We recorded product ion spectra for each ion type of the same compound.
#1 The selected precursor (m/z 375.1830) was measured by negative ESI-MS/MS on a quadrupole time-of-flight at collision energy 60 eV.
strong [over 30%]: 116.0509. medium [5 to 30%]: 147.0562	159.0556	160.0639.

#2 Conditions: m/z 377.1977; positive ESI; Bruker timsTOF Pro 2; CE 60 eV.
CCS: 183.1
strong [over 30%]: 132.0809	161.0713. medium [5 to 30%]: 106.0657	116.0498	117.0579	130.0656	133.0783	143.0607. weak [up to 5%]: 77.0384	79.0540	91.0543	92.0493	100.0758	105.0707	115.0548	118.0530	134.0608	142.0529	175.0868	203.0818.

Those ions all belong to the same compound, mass 376.1903 from 375.1830 as [M-H]-; 376.1904 from 377.1977 as [M+H]+.
Formula: C22H24N4O2
Fragments: from the [M+H]+ precursor, 161.0713 C9H9N2O+; 133.0783 C8H9N2+; 132.0809 C9H10N+; 130.0656 C9H8N+; 117.0579 C8H7N+
Smiles: Cc1[nH]c(=O)c(C#N)c(C)c1CCC(=O)NCCCn1ccc2ccccc21
